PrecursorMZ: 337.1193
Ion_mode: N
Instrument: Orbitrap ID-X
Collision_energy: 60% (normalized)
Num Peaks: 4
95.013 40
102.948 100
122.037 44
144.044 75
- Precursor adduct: [M-H]-
- Possible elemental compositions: C19H18N2O4 (-0.2 ppm), C14H19ClN6O2 (+2.3 ppm), C14H18F4N2O3 (+3.6 ppm), C15H25F2O2PS (-4.5 ppm); 36 CHNOPSFCl formulas within 5 ppm
- What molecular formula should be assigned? C19H18N2O4
- Output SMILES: o1cccc1-c1cncc(CNC(=O)c2cc(OC)cc(OC)c2)c1
